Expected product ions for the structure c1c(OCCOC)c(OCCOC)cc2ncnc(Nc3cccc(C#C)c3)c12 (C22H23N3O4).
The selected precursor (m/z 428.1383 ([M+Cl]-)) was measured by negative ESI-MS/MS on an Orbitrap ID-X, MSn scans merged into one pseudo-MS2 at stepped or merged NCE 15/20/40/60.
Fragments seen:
246.0665 24 C15H8N3O-
274.0615 28 C16H8N3O2-
275.0692 2
276.0768 3 C16H10N3O2-
288.0771 3 C17H10N3O2-
302.0924 13 C18H12N3O2-
333.1103 14
392.1597 100 C22H22N3O4-
